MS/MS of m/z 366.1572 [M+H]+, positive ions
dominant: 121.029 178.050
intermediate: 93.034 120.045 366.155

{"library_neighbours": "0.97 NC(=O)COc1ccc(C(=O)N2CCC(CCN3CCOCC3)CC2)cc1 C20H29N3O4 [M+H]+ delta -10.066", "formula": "C19H19N5O3", "smiles": "CCc1n[nH]c(-c2ccccc2NC(=O)c2ccc(OCC(N)=O)cc2)n1", "instrument": "Bruker timsTOF Pro 2", "collision_energy": "20/40/60 eV combined", "ccs": "193.7"}
